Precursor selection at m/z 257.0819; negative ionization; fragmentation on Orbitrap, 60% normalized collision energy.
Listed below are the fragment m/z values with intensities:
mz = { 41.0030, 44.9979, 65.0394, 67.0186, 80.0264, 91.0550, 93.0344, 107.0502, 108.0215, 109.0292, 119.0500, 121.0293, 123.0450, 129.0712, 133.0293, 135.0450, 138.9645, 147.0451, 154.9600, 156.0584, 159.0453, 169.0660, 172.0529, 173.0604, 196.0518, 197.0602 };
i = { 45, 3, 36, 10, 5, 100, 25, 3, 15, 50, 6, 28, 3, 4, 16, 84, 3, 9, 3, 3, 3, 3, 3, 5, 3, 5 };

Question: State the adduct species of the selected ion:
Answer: [M-H]-
Question: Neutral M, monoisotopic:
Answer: 258.0892
Question: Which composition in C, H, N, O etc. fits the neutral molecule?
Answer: C15H14O4
Question: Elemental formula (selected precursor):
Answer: C15H13O4-
Question: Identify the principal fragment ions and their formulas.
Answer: 135.0450 C8H7O2-, 109.0292 C6H5O2-, 91.0550 C7H7-
Question: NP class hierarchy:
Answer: Shikimates and Phenylpropanoids > Isoflavonoids > Isoflavanones
Question: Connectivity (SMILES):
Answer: Oc1ccc(C2COc3cc(O)ccc3C2)c(O)c1
Question: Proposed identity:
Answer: Demethylvestitol, (R)-
Question: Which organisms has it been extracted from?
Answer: Vigna mungo, Vigna angularis, Phaseolus vulgaris, among others
